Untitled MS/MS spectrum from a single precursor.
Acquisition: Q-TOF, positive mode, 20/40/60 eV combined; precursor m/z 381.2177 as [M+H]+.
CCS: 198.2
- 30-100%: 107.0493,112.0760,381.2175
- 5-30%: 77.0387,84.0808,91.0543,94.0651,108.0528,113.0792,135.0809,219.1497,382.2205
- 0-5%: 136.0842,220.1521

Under [M+H]+, neutral M equals 381.2177 - 1.0073 = 380.2104 Da.
10 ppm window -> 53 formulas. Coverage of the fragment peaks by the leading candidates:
C16H28N8OS -0.7 ppm, 85%
C23H28N2O3 +1.1 ppm, 88%
C20H29FN2O4 -1.9 ppm, 88%
C18H29ClN6O +3.4 ppm, 85%
C16H25FN8O2 +5.2 ppm, 87%
Equal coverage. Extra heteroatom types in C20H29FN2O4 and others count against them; C23H28N2O3 stands (+1.1 ppm, RDBE 11).
Major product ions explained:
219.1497 C13H19N2O+, loss of C10H10O2
135.0809 C9H11O+, loss of C14H18N2O2
112.0760 C6H10NO+, loss of C17H19NO2
107.0493 C7H7O+, loss of C16H22N2O2; hydroxybenzyl
84.0808 C5H10N+, loss of C18H19NO3; tetrahydropyridinium (piperidine type)
For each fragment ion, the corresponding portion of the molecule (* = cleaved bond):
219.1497 *N1CCC(C(=O)NCc2ccccc2)CC1
135.0809 *Cc1ccc(OCC)cc1
84.0808 *C1CCN(*)CC1
ID: C1CC(C(=O)NCc2ccccc2)CCN1C(=O)Cc1ccc(OCC)cc1  FORMULA: C23H28N2O3
